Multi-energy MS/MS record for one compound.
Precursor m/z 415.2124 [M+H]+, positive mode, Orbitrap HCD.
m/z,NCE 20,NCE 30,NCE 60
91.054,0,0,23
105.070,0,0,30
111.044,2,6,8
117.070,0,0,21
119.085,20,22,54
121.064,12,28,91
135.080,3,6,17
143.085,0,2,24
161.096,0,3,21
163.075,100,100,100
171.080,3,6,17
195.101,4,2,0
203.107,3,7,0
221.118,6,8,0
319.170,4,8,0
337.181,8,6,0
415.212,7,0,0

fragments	171.080 C12H11O+, 163.075 C10H11O2+, 161.096 C11H13O+, 143.085 C11H11+, 135.080 C9H11O+, 121.064 C8H9O+, 119.085 C9H11+, 117.070 C9H9+
formula	C24H30O6
class	Steroids and steroid derivatives / Steroid lactones
smiles	COC(=O)C1CC2=CC(=O)CCC2(C)C23OC2CC2(C)C(CCC24CCC(=O)O4)C13
name	Eplerenone
